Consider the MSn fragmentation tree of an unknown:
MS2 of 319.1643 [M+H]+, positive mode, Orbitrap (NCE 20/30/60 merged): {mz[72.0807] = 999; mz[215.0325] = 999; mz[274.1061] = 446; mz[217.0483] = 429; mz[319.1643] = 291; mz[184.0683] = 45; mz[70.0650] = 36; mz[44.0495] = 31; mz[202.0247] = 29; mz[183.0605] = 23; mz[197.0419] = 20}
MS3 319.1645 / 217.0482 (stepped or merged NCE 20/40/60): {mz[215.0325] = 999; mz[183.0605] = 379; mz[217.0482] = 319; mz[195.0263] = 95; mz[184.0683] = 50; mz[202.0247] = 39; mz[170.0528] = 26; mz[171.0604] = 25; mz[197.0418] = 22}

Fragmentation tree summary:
C18H24FN2S+, minus C5H14N2 gives C13H10FS+
Q: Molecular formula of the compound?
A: C18H23FN2S
Q: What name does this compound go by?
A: N~1~-{2-[(2-fluorophenyl)sulfanyl]benzyl}-N~1~,N~2~,N~2~-trimethyl-1,2-ethanediamine
Q: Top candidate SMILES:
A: CN(C)CCN(C)Cc1ccccc1Sc1ccccc1F
